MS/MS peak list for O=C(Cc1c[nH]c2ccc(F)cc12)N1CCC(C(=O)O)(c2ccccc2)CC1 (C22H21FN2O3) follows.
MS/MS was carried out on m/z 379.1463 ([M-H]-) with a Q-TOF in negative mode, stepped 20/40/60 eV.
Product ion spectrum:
M, 5-30%	146.042 147.049 174.036 336.154
S, above 30% of base peak	335.157
Ion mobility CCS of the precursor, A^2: 197.3
